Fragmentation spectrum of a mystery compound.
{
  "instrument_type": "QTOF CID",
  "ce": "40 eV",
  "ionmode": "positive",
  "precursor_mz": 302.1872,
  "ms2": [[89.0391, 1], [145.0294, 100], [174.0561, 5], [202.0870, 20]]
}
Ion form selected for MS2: [M+H]+
Monoisotopic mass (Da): 301.1790
Parent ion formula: C17H24N3O2+
Exercise: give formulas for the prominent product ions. 202.0870 C12H12NO2+, 174.0561 C10H8NO2+, 145.0294 C9H5O2+
Annotation, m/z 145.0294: C9H5O2+
Neutral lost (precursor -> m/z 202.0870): C5H12N2
Formula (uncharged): C17H23N3O2
In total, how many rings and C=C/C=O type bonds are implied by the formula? 8
Detected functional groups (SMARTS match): amide, tertiary amine, benzene ring, piperazine, furan
Annotated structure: CN1CCN(CCCNC(=O)c2cc3ccccc3o2)CC1
Identity: N-[3-(4-methylpiperazin-1-yl)propyl]-1-benzofuran-2-carboxamide
